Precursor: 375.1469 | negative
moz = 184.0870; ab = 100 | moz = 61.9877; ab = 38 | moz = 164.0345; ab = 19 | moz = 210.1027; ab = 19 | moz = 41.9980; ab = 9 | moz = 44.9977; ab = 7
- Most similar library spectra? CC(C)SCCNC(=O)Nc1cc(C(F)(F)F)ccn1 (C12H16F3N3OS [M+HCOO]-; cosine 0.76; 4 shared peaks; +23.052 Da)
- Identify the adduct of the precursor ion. [M-H]-
- What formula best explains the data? C21H20N4O3
- Which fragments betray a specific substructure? 41.9980 = cyanate
- Structure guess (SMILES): O=C(c1ccc2c(c1)OCO2)N1CCN(c2cc(-c3ccccc3)[nH]n2)CC1
- MS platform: Orbitrap ID-X
- Collision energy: NCE 45
